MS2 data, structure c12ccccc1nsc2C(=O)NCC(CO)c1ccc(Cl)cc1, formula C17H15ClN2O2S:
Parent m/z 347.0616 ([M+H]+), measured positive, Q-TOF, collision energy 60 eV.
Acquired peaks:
strong (>30%): 136.0221 [C7H6NS+]
medium (5-30%): 102.0345 109.0114 115.0547 [C9H7+] 116.0634 [C9H8+] 125.0161 134.0067 [C7H4NS+] 162.0016 [C8H4NOS+]
weak (<5%): 77.0389 [C6H5+] 89.0389 [C7H5+] 90.0342 103.0428 130.0419
Collision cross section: 178.2
